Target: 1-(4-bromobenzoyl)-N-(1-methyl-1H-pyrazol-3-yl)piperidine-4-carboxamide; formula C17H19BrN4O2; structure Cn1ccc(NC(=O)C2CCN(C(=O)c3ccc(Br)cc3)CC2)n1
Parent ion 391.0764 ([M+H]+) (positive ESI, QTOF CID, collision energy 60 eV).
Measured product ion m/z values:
154.950 100
182.945 97
98.072 17
76.031 4
75.023 3
81.044 2
Collision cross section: 182.9
